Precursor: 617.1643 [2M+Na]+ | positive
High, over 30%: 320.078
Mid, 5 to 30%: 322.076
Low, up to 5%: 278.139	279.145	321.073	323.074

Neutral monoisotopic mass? 297.0880. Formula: C13H16ClN3O3. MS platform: Bruker timsTOF Pro 2. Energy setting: 20 eV. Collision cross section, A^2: 230.2.
